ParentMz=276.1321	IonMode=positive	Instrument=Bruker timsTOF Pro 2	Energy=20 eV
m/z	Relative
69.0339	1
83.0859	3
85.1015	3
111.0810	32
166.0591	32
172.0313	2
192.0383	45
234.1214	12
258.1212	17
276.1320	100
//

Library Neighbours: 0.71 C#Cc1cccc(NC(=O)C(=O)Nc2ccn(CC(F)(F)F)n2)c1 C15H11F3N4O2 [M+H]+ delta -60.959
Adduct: [M+H]+
Formula: C12H16F3N3O
Fragments: 258.1212 C12H15F3N3+, 234.1214 C10H15F3N3+, 192.0383 C6H5F3N3O+, 166.0591 C5H7F3N3+, 111.0810 C7H11O+, 85.1015 C6H13+, 83.0859 C6H11+
Name: 3-cyclopropyl-N-[4-methyl-3-(trifluoromethyl)-1H-pyrazol-5-yl]butanamide
Smiles: Cc1c(C(F)(F)F)n[nH]c1NC(=O)CC(C)C1CC1
